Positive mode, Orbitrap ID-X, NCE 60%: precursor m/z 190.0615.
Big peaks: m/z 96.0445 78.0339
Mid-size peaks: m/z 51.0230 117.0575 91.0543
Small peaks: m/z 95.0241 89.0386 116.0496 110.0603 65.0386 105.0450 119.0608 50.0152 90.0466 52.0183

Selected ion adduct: [M+H]+. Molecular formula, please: C9H7N3O2. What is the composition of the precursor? C9H8N3O2+. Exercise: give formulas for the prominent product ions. 95.0241 C4H3N2O+, 78.0339 C5H4N+. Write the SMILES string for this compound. O=C(O)c1cnn(-c2ccccn2)c1.
